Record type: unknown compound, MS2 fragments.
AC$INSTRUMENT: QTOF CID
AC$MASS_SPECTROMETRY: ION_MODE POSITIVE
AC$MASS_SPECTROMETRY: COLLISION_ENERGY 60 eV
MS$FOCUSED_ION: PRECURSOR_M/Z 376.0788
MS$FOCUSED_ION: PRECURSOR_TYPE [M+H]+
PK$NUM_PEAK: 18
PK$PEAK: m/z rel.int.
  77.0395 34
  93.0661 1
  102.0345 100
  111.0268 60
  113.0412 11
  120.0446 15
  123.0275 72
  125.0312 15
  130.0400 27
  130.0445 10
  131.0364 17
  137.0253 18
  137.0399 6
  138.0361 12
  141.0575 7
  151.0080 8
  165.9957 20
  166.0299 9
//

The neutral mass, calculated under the [M+H]+ assumption, is 376.0788 - 1.0073 = 375.0715 Da.
143 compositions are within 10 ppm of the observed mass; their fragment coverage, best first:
C17H14F5NOS -0.3 ppm, 100%
C15H11F2N7OS +0.4 ppm, 100%
C17H17N3O3S2 +1.0 ppm, 100%
Fragment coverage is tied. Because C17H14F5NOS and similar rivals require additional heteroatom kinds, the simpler C17H17N3O3S2 is chosen (+1.0 ppm; RDBE 11).
Taking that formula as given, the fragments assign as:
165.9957 C7H4NO2S+, loss of C10H14N2OS
123.0275 C7H7S+, loss of C10H11N3O3S
111.0268 C6H7S+, loss of C11H11N3O3S
102.0345 C7H4N+, loss of C10H14N2O3S2
77.0395 C6H5+, loss of C11H13N3O3S2; phenyl
The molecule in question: 4-cyano-N-(3-oxo-3-{4H,5H,6H,7H-thieno[3,2-c]pyridin-5-yl}propyl)benzene-1-sulfonamide (C17H17N3O3S2), SMILES N#Cc1ccc(S(=O)(=O)NCCC(=O)N2CCc3sccc3C2)cc1.
